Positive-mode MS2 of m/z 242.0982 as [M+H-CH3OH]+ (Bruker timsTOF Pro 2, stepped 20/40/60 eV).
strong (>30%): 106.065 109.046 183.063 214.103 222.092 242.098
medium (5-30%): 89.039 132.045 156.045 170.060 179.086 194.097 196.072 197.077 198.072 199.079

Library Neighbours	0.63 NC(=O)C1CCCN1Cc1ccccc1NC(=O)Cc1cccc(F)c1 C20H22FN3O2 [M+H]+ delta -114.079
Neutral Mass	273.1165
Formula	C16H16FNO2
Precursor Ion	C15H13FNO+
Fragments	222.092 C15H12NO+; 214.103 C14H13FN+; 199.079 C13H10FN+; 198.072 C13H9FN+; 194.097 C14H12N+; 132.045 C8H6NO+; 109.046 C7H6F+; 106.065 C7H8N+
Diagnostic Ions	109.046 = fluorobenzyl
Smiles	c1(COC)cccc(NC(=O)Cc2cccc(F)c2)c1
Name	2-(3-fluorophenyl)-N-[3-(methoxymethyl)phenyl]acetamide
